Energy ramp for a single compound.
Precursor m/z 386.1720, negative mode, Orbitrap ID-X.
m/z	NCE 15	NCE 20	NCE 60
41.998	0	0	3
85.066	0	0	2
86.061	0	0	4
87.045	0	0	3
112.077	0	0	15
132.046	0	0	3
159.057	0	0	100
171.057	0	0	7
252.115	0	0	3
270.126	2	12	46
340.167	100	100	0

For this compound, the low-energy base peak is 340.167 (C19H22N3O3-) and the high-energy base peak is 159.057 (C9H7N2O-).
1. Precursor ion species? [M+HCOO]-
2. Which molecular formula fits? C19H23N3O3
3. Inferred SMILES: CCCC(=O)N1CCCC(C(=O)Nc2cccc3c(=O)[nH]ccc23)C1
